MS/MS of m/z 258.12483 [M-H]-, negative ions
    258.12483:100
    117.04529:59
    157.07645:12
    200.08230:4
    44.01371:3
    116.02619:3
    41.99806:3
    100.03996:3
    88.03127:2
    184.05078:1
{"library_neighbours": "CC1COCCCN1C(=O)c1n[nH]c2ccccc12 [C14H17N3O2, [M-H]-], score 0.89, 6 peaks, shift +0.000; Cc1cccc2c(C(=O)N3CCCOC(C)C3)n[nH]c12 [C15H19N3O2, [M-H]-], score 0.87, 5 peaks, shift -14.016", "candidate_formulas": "C14H17N3O2 (+0.1 ppm), C6H19ClFN7O (-1.0 ppm), C9H18ClN7 (+3.4 ppm); 7 CHNOPSFCl formulas within 5 ppm", "formula": "C14H17N3O2", "smiles": "CC1CN(C(=O)c2n[nH]c3ccccc23)CCCO1", "instrument": "Orbitrap ID-X", "collision_energy": "stepped or merged NCE 20/45/60"}
